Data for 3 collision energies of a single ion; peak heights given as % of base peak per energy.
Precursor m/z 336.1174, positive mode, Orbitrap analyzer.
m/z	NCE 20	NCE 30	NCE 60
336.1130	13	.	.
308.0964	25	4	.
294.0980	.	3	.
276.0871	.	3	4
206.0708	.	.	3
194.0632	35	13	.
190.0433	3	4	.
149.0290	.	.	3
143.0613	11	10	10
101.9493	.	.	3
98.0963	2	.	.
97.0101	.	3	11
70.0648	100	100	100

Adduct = [M+H]+
Fragments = 194.0632 C10H12NOS+; 143.0613 C6H8FN2O+; 97.0101 C5H5S+; 70.0648 C4H8N+
Formula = C16H18FN3O2S
Smiles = CCc1ncnc(OC2CCN(C(=O)Cc3ccsc3)C2)c1F
